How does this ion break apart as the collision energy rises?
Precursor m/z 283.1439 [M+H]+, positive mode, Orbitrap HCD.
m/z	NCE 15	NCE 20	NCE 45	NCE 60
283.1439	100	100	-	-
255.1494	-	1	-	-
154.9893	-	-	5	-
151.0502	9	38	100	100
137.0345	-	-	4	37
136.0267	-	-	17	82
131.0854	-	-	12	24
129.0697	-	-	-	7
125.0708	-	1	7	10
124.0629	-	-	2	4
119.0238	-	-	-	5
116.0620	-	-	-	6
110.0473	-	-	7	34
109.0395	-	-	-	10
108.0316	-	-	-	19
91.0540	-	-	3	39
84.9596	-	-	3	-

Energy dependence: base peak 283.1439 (C17H19N2O2+) at low CE -> 151.0502 (C7H7N2O2+) at high CE.
Question: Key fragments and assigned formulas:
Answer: 151.0502 C7H7N2O2+; 137.0345 C6H5N2O2+; 136.0267 C6H4N2O2+; 131.0854 C10H11+; 110.0473 C5H6N2O+; 108.0316 C5H4N2O+; 91.0540 C7H7+
Question: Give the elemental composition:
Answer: C17H18N2O2
Question: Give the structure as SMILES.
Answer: COc1ccc(NC(=O)C(c2ccccc2)C2CC2)cn1
